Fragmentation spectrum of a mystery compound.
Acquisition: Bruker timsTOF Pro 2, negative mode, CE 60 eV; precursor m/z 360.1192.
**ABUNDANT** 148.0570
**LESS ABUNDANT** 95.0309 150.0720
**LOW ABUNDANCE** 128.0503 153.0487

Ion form [M-H]-; neutral M computed as 360.1192 + 1.0073 = 361.1265.
89 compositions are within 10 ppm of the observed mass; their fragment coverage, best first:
C11H20FN9S2 -0.7 ppm, 100%
C18H20FN3O2S +1.2 ppm, 100%
C10H16FN9O5 +1.8 ppm, 100%
C13H15F4N7O -2.6 ppm, 100%
C15H18F3N3O4 +4.3 ppm, 100%
Both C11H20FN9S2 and C18H20FN3O2S rationalize the MS/MS pattern to the same extent, and the correct formula is C18H20FN3O2S (+1.2 ppm, RDBE 10).
How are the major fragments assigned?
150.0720 C9H9FN-, loss of C9H10N2O2S
148.0570 C9H7FN-, loss of C9H12N2O2S
95.0309 C6H4F-, loss of C12H15N3O2S
Annotation: O=C(Nc1nc2c(s1)CCCC2)N1CCOCC1c1ccc(F)cc1, C18H20FN3O2S
Isomers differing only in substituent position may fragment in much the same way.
